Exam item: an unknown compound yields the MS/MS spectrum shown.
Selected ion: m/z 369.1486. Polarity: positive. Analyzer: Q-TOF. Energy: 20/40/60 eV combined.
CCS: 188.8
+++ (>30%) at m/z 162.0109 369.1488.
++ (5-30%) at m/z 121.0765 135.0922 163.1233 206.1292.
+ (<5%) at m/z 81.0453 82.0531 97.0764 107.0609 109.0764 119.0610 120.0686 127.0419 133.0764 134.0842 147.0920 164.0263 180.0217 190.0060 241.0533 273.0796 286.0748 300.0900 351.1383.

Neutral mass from [M+H]+: 369.1486 - 1.0073 = 368.1413 Da.
formula_candidates=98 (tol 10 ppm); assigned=C20H21ClN4O; error=+2.5 ppm; rdbe=12
Subformula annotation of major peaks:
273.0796 C15H14ClN2O+, loss of C5H8N2
206.1292 C11H16N3O+, loss of C9H6ClN
190.0060 C10H5ClNO+, loss of C10H17N3
164.0263 C9H7ClN+, loss of C11H15N3O
163.1233 C10H15N2+, loss of C10H7ClN2O
162.0109 C9H5ClN+, loss of C11H17N3O
135.0922 C8H11N2+, loss of C12H11ClN2O
121.0765 C7H9N2+, loss of C13H13ClN2O
107.0609 C6H7N2+, loss of C14H15ClN2O
Annotated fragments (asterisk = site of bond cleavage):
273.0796 *C1CCCCN1C(=O)c1ccc2ccc(Cl)cc2n1
206.1292 *C(=O)N1CCCCC1c1nccn1CC
190.0060 *C(=O)c1ccc2ccc(Cl)cc2n1
164.0263 *c1ccc2ccc(Cl)cc2n1
The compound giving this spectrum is 7-chloro-2-[2-(1-ethyl-1H-imidazol-2-yl)piperidine-1-carbonyl]quinoline, C20H21ClN4O, SMILES CCn1ccnc1C1CCCCN1C(=O)c1ccc2ccc(Cl)cc2n1.
